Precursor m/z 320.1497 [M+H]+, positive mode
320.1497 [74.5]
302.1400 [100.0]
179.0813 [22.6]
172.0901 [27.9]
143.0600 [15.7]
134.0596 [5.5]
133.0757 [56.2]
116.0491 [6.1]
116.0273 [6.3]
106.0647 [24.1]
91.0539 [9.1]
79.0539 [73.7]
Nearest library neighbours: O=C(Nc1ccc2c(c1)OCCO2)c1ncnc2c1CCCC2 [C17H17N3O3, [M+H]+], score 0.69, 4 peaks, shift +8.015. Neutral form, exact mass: 319.1433. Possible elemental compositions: C10H21N7O3S (-0.7 ppm), C8H23FN5O5P (+1.1 ppm), C18H17N5O (-2.8 ppm), C12H22ClF4N3 (-4.4 ppm); 18 CHNOPSFCl formulas within 5 ppm. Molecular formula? C18H17N5O. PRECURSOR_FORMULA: C18H18N5O+. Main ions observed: 302.1400 C18H16N5+, 143.0600 C9H7N2+, 133.0757 C8H9N2+, 116.0491 C8H6N+, 79.0539 C6H7+. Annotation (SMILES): O=C(Nc1cccc(-c2ccn[nH]2)c1)c1ncnc2c1CCCC2. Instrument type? Orbitrap ID-X. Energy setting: NCE 20/30/60 merged.
